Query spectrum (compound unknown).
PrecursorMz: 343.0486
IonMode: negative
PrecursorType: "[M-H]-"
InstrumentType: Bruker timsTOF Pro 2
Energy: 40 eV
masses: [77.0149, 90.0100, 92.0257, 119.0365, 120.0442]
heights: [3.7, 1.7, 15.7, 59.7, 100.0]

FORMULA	C13H11F3N4O2S
NAME	N-(4-cyano-1-methyl-1H-pyrazol-5-yl)-1-[2-(trifluoromethyl)phenyl]methanesulfonamide
SMILES	Cn1ncc(C#N)c1NS(=O)(=O)Cc1ccccc1C(F)(F)F
